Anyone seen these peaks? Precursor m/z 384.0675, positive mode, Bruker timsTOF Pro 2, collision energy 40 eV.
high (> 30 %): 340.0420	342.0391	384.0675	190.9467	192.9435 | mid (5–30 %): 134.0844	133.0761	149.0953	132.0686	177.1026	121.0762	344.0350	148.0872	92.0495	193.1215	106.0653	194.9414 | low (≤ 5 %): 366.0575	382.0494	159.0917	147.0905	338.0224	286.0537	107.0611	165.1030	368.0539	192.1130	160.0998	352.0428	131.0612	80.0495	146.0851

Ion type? [M+H]+
Neutral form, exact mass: 383.0604
Formula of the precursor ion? C17H17Cl2FN3O2+
What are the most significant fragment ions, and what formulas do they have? 340.0420 C15H13Cl2FN3O+, 190.9467 C7H2Cl2FO+, 134.0844 C8H10N2+
Neutral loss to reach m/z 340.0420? C2H4O
Proposed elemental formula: C17H16Cl2FN3O2
Detected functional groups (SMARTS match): amide, aniline nitrogen, benzene ring, pyridine, morpholine, aryl fluoride, aryl chloride
Structure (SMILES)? O=C(NCc1ccnc(N2CCOCC2)c1)c1cc(F)c(Cl)cc1Cl
